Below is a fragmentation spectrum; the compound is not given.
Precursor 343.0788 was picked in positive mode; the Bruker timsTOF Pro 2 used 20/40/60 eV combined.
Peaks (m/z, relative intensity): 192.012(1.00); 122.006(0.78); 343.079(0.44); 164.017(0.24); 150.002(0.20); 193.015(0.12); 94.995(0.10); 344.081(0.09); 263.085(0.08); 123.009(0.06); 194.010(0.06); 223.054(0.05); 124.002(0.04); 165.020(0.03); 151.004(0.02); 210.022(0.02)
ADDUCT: [M+H]+
FORMULA: C14H18N2O4S2
SMILES: c1(-c2cccs2)nc(C(=O)N(C)C(C)CS(C)(=O)=O)c(C)o1
